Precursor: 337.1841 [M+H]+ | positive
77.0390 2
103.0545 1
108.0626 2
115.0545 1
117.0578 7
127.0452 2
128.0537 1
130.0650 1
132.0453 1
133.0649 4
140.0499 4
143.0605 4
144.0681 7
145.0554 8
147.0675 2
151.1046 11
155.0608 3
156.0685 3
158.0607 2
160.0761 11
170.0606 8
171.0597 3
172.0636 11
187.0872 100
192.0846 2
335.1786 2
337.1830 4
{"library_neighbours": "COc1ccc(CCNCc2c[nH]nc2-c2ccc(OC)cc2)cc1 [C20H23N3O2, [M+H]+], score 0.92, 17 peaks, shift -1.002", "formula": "C17H22F2N4O", "smiles": "COc1ccc(-c2n[nH]cc2CN2CCN(CC(F)F)CC2)cc1", "name": "1-(2,2-difluoroethyl)-4-{[3-(4-methoxyphenyl)-1H-pyrazol-4-yl]methyl}piperazine", "instrument": "Bruker timsTOF Pro 2", "collision_energy": "stepped 20/40/60 eV", "ccs": "173.8"}
